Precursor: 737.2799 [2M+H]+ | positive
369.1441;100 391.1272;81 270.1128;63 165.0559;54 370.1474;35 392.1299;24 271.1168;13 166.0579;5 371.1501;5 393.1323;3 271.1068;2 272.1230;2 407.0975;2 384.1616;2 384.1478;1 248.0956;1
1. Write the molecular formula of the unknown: C20H20N2O5
2. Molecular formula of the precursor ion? C40H41N4O10+
3. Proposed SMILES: COc1cc(OC)cc(C(=O)Nc2ccc(CN3C(=O)CCC3=O)cc2)c1
4. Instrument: Bruker timsTOF Pro 2
5. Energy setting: stepped 20/40/60 eV
6. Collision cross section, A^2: 269.6
